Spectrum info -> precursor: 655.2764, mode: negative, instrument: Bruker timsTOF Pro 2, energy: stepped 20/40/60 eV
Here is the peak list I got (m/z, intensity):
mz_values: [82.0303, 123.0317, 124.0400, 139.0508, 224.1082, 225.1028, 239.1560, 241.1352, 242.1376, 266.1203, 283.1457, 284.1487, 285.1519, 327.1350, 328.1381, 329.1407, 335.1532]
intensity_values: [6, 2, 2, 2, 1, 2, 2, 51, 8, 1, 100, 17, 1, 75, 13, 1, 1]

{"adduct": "[2M-H]-", "formula": "C18H20N2O4", "fragments": "327.1350 C18H19N2O4-; 283.1457 C17H19N2O2-; 241.1352 C15H17N2O-; 82.0303 C4H4NO-", "smiles": "c1ccccc1C1(C(=O)O)CCN(C(=O)Cc2cc(C)on2)CC1"}
